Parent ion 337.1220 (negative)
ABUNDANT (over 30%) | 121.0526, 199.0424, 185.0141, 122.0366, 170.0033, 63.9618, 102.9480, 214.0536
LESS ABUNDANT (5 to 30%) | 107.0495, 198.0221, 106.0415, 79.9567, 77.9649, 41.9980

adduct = [M-H]-
candidate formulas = C16H22N2O4S (-2.2 ppm), C17H23O5P (+2.9 ppm), C13H24Cl2N4O2 (+4.9 ppm); 34 CHNOPSFCl formulas within 5 ppm
formula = C16H22N2O4S
fragments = 214.0536 C9H12NO3S-; 199.0424 C9H11O3S-; 198.0221 C8H8NO3S-; 185.0141 C7H7NO3S-; 170.0033 C7H6O3S-; 121.0526 C7H7NO-; 107.0495 C7H7O-; 63.9618 O2S-
smiles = c1(C)cc(S(=O)(=O)NCC(O)c2cccn2C)ccc1OCC
instrument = Orbitrap ID-X
collision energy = NCE 60
